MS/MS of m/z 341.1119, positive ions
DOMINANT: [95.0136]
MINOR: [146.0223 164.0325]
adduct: [M+H]+
formula: C16H15F3N2O3
precursor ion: C16H16F3N2O3+
rdbe: 9
smiles: O=C(c1ccco1)N1CCC(Oc2ccc(C(F)(F)F)cn2)CC1
instrument: Bruker timsTOF Pro 2
collision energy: 60 eV
